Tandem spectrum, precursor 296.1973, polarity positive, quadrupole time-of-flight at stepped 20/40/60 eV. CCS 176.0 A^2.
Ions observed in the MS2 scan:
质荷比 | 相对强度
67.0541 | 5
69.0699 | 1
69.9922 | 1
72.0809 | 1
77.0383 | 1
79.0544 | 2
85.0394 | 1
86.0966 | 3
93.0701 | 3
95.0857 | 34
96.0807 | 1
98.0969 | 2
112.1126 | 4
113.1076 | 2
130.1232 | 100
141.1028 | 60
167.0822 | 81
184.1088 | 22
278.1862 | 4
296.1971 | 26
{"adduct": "[M+H]+", "neutral_mass": "295.1896", "precursor_ion": "C15H26N3O3+", "fragments": "184.1088 C8H14N3O2+, 167.0822 C8H11N2O2+, 141.1028 C7H13N2O+, 130.1232 C7H16NO+, 95.0857 C7H11+", "formula": "C15H25N3O3", "rdbe": "5", "groups": "alcohol, urea", "smiles": "O=C(Nc1cc(C(C)(C)C)on1)NC1CCCCC1CO"}
